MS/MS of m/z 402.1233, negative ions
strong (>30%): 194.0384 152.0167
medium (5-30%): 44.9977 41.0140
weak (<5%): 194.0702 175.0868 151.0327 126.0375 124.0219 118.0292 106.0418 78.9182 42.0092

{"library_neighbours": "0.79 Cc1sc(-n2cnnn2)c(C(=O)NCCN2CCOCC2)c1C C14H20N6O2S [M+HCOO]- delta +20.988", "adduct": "[M+HCOO]-", "neutral_mass": "357.1259", "candidate_formulas": "C12H19F4N5OS (+1.3 ppm), C10H22ClFN7O2P (+1.6 ppm), C17H19N5O2S (-2.4 ppm), C18H20N3O3P (+2.4 ppm); 36 CHNOPSFCl formulas within 5 ppm", "formula": "C17H19N5O2S", "fragments": "152.0167 C7H6NOS-", "groups": "amide; methoxy; benzene ring; thiophene", "smiles": "COc1ccc(CCNC(=O)c2c(-n3cnnn3)sc(C)c2C)cc1", "instrument": "Orbitrap ID-X", "collision_energy": "60% (normalized)"}
